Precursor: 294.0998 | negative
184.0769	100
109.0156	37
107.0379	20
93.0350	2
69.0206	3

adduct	[M-H]-
neutral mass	295.1069
formula	C15H13N5O2
precursor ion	C15H12N5O2-
smiles	O=C(Cn1cnnn1)Nc1ccccc1Oc1ccccc1
instrument	Bruker timsTOF Pro 2
collision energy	stepped 20/40/60 eV
ccs	165.9
